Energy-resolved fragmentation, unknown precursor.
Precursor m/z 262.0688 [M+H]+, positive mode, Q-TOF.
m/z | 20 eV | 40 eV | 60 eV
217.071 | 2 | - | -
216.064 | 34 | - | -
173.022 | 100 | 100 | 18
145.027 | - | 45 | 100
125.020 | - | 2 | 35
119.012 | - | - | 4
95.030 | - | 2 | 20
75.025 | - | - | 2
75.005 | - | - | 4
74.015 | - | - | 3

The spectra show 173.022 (C8H4F3O+) as the strongest signal at low energy, with 145.027 (C7H4F3+) taking its place at high energy.
1. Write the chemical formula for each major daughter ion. 216.064 C10H9F3NO+, 173.022 C8H4F3O+, 145.027 C7H4F3+, 125.020 C7H3F2+, 95.030 C6H4F+
2. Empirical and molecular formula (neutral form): C11H10F3NO3
3. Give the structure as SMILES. CC(NC(=O)c1cc(C(F)F)ccc1F)C(=O)O
